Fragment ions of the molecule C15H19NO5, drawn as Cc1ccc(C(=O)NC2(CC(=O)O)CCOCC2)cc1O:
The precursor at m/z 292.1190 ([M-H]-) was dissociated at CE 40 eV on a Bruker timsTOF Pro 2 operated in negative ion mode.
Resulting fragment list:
strong (>30%): 150.056
medium (5-30%): 107.051 187.064 202.088
weak (<5%): 132.045 248.129
